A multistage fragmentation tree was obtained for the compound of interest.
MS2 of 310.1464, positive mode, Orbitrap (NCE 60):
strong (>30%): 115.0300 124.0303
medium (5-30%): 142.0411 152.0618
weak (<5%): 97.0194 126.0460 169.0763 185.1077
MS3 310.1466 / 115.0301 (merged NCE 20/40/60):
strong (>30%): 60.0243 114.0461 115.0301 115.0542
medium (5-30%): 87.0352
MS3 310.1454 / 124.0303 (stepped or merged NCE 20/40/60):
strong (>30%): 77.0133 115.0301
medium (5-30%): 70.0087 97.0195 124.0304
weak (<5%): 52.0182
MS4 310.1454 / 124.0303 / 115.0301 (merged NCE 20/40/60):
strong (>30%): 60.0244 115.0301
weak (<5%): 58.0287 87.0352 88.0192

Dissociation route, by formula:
C17H17FN5+, minus C12H14N2 gives C5H3FN3+
Q: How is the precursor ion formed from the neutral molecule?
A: [M+H]+
Q: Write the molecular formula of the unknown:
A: C17H16FN5
Q: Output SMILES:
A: Fc1cnc(N2CC(n3c(C4CC4)nc4ccccc43)C2)nc1
